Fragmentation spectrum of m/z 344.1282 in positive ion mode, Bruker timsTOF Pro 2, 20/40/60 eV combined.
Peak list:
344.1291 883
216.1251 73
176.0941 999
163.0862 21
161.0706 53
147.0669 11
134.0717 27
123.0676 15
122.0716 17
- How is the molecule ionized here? [M+H]+
- Formula: C17H18ClN5O
- Enter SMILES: c1(OC2CCN(c3cc(CC)nc4ncnn34)C2)ccc(Cl)cc1
